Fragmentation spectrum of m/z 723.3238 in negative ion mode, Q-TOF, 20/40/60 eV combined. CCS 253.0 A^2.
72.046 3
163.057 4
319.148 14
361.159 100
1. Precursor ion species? [2M-H]-
2. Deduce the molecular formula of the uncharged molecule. C16H24F2N2O5
3. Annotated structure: C1COC(CN(CC(=O)O)C(C)=O)CN1C(=O)C1CCC(F)(F)CC1
